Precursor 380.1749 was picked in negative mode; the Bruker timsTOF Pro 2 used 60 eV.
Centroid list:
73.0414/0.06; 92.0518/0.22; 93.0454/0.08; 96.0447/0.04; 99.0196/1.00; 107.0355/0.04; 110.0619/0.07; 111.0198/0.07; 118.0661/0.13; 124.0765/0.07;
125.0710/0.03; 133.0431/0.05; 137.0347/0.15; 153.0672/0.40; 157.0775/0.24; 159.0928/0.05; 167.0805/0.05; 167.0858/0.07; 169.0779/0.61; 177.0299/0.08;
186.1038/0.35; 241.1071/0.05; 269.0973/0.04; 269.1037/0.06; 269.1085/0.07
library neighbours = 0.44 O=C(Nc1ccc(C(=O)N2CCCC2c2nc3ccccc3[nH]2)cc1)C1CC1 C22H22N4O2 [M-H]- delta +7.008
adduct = [M-H]-
neutral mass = 381.1801
candidate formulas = C15H29F2N5S2 (-2.8 ppm), C20H23N5O3 (+5.5 ppm), C17H29F2NO4S (+9.6 ppm); 62 CHNOPSFCl formulas within 10 ppm
formula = C20H23N5O3
precursor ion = C20H22N5O3-
smiles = CC1(C2CC2)NC(=O)N(CC(=O)NCCc2cnn(-c3ccccc3)c2)C1=O
